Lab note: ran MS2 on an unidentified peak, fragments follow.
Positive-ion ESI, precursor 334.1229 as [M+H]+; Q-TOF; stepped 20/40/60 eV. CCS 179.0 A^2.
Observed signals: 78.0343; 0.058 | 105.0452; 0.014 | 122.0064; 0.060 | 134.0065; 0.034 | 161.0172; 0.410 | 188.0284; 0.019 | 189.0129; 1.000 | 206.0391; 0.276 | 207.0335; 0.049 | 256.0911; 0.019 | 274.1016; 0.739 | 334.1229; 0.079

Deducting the [M+H]+ adduct from the precursor gives 334.1229 - 1.0073 = 333.1156 Da.
Exam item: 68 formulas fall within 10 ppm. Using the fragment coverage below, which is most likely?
C10H18F3N3O6 +2.6 ppm, 93%
C16H19N3O3S +2.7 ppm, 98%
C15H21ClFNO4 +3.9 ppm, 94%
C14H21FNO5P +4.5 ppm, 94%
C12H23F3NO2PS +5.1 ppm, 92%
Fragment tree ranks C16H19N3O3S first (+2.7 ppm, RDBE 9).
Taking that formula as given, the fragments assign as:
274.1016 C14H16N3OS+, loss of C2H4O2
206.0391 C9H8N3OS+, loss of C7H12O2
189.0129 C9H5N2OS+, loss of C7H15NO2
161.0172 C8H5N2S+, loss of C8H15NO3
78.0343 C5H4N+, loss of C11H16N2O3S
Putative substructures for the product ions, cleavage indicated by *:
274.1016 *C(NC(=O)c1csc(-c2ccccn2)n1)C(C)CC
206.0391 *NC(=O)c1csc(-c2ccccn2)n1
189.0129 *C(=O)c1csc(-c2ccccn2)n1
161.0172 *c1csc(-c2ccccn2)n1
Identity: methyl (2S,3S)-3-methyl-2-{[2-(pyridin-2-yl)-1,3-thiazol-4-yl]formamido}pentanoate, C16H19N3O3S, structure CCC(C)C(NC(=O)c1csc(-c2ccccn2)n1)C(=O)OC.
